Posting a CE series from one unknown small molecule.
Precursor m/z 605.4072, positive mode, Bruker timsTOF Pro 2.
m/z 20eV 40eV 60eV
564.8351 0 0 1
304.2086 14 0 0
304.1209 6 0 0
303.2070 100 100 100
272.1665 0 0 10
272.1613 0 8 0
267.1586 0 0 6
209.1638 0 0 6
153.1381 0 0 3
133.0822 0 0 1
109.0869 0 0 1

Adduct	[2M+H]+
Fragments	303.2070 C18H27N2O2+, 272.1665 C17H22NO2+
Formula	C18H26N2O2
Smiles	c1ccccc1OC(C)C(=O)NC1CC2CCCC(C1)N2C
